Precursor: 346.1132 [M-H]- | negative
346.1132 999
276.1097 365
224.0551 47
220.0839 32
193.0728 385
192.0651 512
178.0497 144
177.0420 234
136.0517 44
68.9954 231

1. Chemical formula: C13H16F3N5O3
2. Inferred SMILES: Cn1c(=O)c2[nH]c(CN3CCC(O)(C(F)(F)F)C3)nc2n(C)c1=O
3. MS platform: Orbitrap ID-X
4. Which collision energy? merged NCE 20/45/60
